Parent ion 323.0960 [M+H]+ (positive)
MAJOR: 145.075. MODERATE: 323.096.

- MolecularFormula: C17H14N4OS
- Annotate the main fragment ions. 145.075 C9H9N2+
- Structural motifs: thioether, benzene ring, imidazole, pyrimidine
- Give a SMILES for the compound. Cn1c(CSc2nc(=O)c3ccccc3[nH]2)nc2ccccc21
- Which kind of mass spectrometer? Orbitrap ID-X
- Which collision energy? NCE 20
